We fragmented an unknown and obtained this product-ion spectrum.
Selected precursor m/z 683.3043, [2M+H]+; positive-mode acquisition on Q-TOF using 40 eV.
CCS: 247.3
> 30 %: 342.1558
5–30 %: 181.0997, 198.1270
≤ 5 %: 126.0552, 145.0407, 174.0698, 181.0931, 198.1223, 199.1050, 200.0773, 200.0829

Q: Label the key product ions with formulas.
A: 342.1558 C17H20N5O3+; 200.0829 C11H10N3O+; 145.0407 C8H5N2O+
Q: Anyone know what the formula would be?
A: C17H19N5O3
Q: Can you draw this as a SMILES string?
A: CNC(=O)C1CC(=O)N(C2CN(C(=O)c3c[nH]c4cccnc34)C2)C1
